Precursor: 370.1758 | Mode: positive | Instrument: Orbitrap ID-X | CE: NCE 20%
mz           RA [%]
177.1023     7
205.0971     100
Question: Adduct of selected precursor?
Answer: [M+H]+
Question: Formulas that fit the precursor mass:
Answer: C8H23F4N9OS (+0.8 ppm), C20H23N3O4 (-0.9 ppm), C11H25FN7O4P (-1.2 ppm), C13H20FN9O3 (+3.3 ppm), C14H29Cl2N5O2 (-3.5 ppm); 32 CHNOPSFCl formulas within 5 ppm
Question: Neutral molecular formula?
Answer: C20H23N3O4
Question: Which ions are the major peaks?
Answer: 205.0971 C11H13N2O2+; 177.1023 C10H13N2O+
Question: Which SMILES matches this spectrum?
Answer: O=C(Cn1nc2c(cc1=O)CCCCC2)NC(Cc1ccccc1)C(=O)O
